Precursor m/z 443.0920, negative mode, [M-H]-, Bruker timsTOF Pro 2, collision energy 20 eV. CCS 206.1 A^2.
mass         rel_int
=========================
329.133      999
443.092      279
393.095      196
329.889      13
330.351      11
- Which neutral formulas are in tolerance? C19H22F2N2O4S2 (+0.8 ppm), C10H19ClF5N8O2P (+3.5 ppm), C16H18F2N6O5S (-7.8 ppm); 341 CHNOPSFCl formulas within 10 ppm
- Candidate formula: C19H22F2N2O4S2
- For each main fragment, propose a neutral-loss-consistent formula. 393.095 C18H21N2O4S2-, 329.133 C18H21N2O2S-
- Inferred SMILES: CCCCN1Cc2cccc(NS(=O)(=O)c3ccccc3S(=O)(=O)C(F)F)c2C1
